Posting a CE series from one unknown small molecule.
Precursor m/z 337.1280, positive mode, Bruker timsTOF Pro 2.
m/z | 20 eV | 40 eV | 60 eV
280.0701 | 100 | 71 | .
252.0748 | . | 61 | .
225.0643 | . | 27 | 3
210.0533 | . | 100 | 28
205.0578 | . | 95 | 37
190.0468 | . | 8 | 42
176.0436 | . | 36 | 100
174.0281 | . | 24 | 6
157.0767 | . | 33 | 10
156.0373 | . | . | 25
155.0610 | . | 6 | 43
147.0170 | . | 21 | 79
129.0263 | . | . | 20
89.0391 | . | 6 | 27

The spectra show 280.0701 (C13H9F3N3O+) as the strongest signal at low energy, with 176.0436 (C6H5F3N3+) taking its place at high energy.
1. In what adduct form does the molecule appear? [M+H]+
2. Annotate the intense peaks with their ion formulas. 280.0701 C13H9F3N3O+; 252.0748 C12H9F3N3+; 176.0436 C6H5F3N3+; 174.0281 C6H3F3N3+; 156.0373 C6H4F2N3+; 147.0170 C5H2F3N2+; 129.0263 C5H3F2N2+; 89.0391 C7H5+
3. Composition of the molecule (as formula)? C16H15F3N4O
4. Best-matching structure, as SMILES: O=C(NC1CC1)c1cccc(CNc2nccc(C(F)(F)F)n2)c1
